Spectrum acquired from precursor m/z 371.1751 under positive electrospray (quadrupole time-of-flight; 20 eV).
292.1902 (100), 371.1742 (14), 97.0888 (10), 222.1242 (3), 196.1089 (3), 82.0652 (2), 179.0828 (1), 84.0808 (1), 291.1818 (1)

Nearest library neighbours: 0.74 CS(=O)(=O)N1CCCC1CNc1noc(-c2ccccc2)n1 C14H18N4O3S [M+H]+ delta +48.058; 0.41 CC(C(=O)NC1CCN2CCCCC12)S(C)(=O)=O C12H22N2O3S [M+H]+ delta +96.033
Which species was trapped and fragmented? [M+H]+
Molecular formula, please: C16H26N4O4S
Calculate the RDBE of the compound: 6
Does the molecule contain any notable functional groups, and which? amide; sulfonamide; piperazine; pyrazole
Structure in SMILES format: CC1Cc2c(C(=O)N3CCN(S(C)(=O)=O)CC3(C)C)n[nH]c2C(C)O1
